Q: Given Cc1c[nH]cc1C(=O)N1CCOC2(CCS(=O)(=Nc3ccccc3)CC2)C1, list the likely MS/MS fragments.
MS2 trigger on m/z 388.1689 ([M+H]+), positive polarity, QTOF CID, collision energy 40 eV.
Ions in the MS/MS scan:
+++ over 30%: 108.0451	92.0501	199.0872. ++ 5 to 30%: 79.0546	174.0951	129.0376	65.0388	172.0995. + up to 5%: 113.0425	216.0681	171.0917	172.0789	111.0268	181.0758	281.1310	77.0389.
